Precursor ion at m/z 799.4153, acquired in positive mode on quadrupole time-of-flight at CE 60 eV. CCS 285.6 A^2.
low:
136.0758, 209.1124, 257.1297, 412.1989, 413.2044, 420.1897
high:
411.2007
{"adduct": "[2M+Na]+", "formula": "C20H28N4O4", "fragments": "411.2007 C20H28N4NaO4+", "rdbe": "9", "smiles": "COC1(c2nc(C3CCOCC3)no2)CCN(C(=O)c2ccc(C)n2C)CC1"}
